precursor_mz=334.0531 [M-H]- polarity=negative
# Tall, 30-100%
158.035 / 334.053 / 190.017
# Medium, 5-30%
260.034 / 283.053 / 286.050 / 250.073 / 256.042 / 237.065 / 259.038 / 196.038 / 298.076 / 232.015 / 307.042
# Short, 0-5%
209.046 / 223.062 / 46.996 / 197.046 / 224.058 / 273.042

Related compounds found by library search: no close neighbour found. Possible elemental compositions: C10H19ClFNO6S (-0.6 ppm), C14H14ClN5OS (-1.1 ppm), C17H12F3NOS (+3.6 ppm); 46 CHNOPSFCl formulas within 5 ppm. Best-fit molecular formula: C14H14ClN5OS. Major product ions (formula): 286.050 C13H9ClN5O-; 283.053 C13H9N5OS-; 260.034 C11H7ClN5O-; 250.073 C13H8N5O-; 237.065 C12H7N5O-. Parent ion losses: CH4S (methanethiol) to 286.050. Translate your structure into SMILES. CSCCNc1cnn(-c2nc3ccccc3[nH]2)c(=O)c1Cl. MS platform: Orbitrap ID-X. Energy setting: NCE 30%.
